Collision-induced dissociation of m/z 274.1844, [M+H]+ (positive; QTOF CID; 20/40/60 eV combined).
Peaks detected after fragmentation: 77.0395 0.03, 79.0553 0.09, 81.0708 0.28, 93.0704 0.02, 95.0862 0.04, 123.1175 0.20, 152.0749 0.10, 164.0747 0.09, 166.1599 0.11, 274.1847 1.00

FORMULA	C14H27NO2S
SMILES	CCS(=O)(=O)CCN(C)CC1C(C)=CCCC1C
